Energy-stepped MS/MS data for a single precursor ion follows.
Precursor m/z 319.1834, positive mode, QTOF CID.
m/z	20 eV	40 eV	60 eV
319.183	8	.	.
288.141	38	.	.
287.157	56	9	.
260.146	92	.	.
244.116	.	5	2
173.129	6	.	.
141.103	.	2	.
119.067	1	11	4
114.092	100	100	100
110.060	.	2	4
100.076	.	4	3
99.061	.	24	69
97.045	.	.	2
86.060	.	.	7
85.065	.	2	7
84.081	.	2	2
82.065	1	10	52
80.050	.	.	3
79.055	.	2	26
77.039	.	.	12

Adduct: [M+H]+
Fragments: 288.141 C14H20F2NO3+, 287.157 C14H21F2N2O2+, 260.146 C13H20F2NO2+, 119.067 C6H9F2+, 114.092 C6H12NO+, 99.061 C6H8F+, 82.065 C5H8N+, 79.055 C6H7+
Formula: C15H24F2N2O3
Smiles: CNC(=O)C1(COC)CCCN1C(=O)C1CCC(F)(F)CC1
